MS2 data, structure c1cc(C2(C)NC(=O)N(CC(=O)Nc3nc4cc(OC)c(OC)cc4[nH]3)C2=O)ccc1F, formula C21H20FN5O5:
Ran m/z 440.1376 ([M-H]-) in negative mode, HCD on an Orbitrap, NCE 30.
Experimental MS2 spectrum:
177.0539 14 C8H7N3O2-
192.0775 15 C9H10N3O2-
203.0332 11 C9H5N3O3-
207.0570 12 C10H8FN2O2-
218.0567 100 C10H8N3O3-
410.0910 18 C19H13FN5O5-
425.1148 24 C20H16FN5O5-
440.1378 24 C21H19FN5O5-
